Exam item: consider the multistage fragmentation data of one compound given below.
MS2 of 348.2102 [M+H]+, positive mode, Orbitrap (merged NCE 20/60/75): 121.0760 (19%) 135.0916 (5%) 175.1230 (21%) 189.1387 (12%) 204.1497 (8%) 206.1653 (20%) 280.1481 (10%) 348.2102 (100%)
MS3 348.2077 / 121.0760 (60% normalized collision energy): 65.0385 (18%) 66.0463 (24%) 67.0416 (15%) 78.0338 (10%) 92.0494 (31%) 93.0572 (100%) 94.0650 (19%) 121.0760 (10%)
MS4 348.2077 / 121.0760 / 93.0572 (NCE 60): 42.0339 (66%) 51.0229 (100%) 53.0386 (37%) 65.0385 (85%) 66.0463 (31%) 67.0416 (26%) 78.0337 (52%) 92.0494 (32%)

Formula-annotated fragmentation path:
C19H30N3OS+, minus C12H21NOS gives C7H9N2+, minus CH2N gives C6H7N+
Formula	C19H29N3OS
Smiles	Cc1cc(N2CCC(CNC(=O)CSC3CCCC3)CC2)ccn1
